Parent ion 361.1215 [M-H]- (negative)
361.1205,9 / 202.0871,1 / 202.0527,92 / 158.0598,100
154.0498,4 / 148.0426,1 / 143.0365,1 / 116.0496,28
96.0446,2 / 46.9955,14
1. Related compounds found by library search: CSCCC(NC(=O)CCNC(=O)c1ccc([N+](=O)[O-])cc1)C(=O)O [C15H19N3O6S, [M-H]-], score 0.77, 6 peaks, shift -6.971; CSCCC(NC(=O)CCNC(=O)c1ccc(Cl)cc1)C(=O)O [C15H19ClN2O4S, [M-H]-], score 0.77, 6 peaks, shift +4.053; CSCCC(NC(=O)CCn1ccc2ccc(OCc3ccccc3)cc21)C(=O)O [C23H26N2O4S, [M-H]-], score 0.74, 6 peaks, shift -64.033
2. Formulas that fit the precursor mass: C13H22F4N2O3S (+0.1 ppm), C10H21ClF2N6O4 (+1.9 ppm), C18H22N2O4S (-3.5 ppm), C16H16F2N6O2 (-4.2 ppm), C21H24ClFS (+4.6 ppm); 51 CHNOPSFCl formulas within 5 ppm
3. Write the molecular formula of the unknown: C18H22N2O4S
4. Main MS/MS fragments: 202.0527 C8H12NO3S-; 158.0598 C10H8NO-; 154.0498 C7H8NO3-; 116.0496 C8H6N-; 46.9955 CH3S-
5. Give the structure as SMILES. CSCCC(NC(=O)CCn1cc(C(C)=O)c2ccccc21)C(=O)O
6. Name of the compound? (2S)-2-[3-(3-acetylindol-1-yl)propanoylamino]-4-methylsulfanylbutanoic acid
7. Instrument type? Orbitrap ID-X
8. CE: merged NCE 15/20/60
